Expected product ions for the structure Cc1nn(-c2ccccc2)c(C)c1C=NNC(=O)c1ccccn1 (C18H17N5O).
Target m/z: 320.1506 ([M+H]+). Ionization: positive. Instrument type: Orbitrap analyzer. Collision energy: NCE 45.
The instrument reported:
**abundant (30-100%)** 118.0648, 198.1026
**less abundant (5-30%)** 96.0440, 121.0757, 123.0549, 124.0390, 152.1179, 173.1074
**low abundance (0-5%)** 80.0490, 95.0488, 105.0444, 105.0695, 122.0837, 148.0504, 157.0760, 158.0835
